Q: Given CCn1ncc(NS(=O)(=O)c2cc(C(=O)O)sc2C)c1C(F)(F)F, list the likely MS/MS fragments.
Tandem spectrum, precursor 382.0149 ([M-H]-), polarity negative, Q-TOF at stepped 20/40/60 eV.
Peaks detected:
Mz = [382.0144,362.0076,342.0023,338.0244,318.0185,308.9856,298.0118,278.0071,268.9734,234.0504,225.0177,222.0155,205.0113,204.0040,202.0092,178.0605,160.9736,159.9657,97.0117,96.0040]
rel_int = [82,28,6,100,26,31,24,3,5,31,3,9,31,10,4,10,18,7,16,14]
annotation = ["C12H11F3N3O4S2-","C12H10F2N3O4S2-","C12H9FN3O4S2-","C11H11F3N3O2S2-","C11H10F2N3O2S2-","","","","","","","C6H6F2N3O2S-","","","C6H5FN3O2S-","C6H7F3N3-","C5H5O2S2-","","C5H5S-",""]
